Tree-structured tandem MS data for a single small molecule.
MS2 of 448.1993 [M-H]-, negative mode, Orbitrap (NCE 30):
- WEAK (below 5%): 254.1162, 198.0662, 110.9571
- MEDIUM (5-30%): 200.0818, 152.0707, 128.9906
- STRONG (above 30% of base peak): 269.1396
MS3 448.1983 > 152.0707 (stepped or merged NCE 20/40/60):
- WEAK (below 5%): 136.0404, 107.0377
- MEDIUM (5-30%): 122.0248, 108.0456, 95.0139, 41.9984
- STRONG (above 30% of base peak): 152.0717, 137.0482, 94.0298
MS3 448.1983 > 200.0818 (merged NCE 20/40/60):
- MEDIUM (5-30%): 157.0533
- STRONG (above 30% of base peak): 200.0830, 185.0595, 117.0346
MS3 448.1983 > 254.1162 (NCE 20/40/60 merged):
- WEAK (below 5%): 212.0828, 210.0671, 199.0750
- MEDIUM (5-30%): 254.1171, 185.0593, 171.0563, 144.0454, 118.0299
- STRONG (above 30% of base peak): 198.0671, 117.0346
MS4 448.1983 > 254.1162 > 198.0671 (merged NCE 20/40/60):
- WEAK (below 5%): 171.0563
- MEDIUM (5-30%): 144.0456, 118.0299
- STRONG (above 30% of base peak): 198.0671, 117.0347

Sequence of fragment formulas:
C24H26N5O4- -(C16H16N4O2)-> C8H10NO2-
C24H26N5O4- -(C13H16N2O3)-> C11H10N3O-
Molecular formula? C24H27N5O4. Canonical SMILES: COc1ccc(-c2ccc(N3CCN(C(=O)Nc4cc(OC)cc(OC)c4)CC3)nn2)cc1.
